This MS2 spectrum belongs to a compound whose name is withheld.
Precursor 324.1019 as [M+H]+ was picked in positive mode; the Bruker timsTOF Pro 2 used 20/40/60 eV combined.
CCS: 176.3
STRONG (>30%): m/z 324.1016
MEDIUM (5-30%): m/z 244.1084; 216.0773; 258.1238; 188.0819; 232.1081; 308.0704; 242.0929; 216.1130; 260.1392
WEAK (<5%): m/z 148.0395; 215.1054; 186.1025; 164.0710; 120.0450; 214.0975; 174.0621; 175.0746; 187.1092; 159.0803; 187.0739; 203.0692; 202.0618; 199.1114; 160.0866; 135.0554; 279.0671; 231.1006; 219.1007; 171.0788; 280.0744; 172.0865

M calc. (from [M+H]+): 324.1019 - 1.0073 = 323.0946 Da
We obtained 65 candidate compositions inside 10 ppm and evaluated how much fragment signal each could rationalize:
C13H15FN5O2P -0.4 ppm, 82%
C14H17N3O4S +2.0 ppm, 92%
C9H12F3N7O3 -2.3 ppm, 79%
m/z 258.1238 is explained by C14H17N3O4S as C14H16N3O2+; no subformula of C13H15FN5O2P matches it.
Top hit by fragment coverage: C14H17N3O4S [+2.0 ppm, RDBE 8]
The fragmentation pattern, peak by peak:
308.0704 C13H14N3O4S+, loss of CH4
258.1238 C14H16N3O2+, loss of H2O2S
244.1084 C13H14N3O2+, loss of CH4O2S
242.0929 C13H12N3O2+, loss of CH6O2S
232.1081 C12H14N3O2+, loss of C2H4O2S
216.0773 C11H10N3O2+, loss of C3H8O2S
188.0819 C10H10N3O+, loss of C4H8O3S
Fragments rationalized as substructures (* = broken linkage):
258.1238 *CCc1nnc(-c2ccc(OC)c(OC)c2)n1CC*
Assigned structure COc1ccc(-c2nnc3n2CCS(=O)(=O)CC3)cc1OC; molecular formula C14H17N3O4S.
